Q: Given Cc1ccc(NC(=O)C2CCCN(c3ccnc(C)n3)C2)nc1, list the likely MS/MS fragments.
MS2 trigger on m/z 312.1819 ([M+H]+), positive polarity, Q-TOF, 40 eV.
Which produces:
m/z 94.065;21|109.076;29|111.056;81|148.087;17|175.087;32|176.119;50|186.103;29|204.114;100
CCS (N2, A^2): 178.9
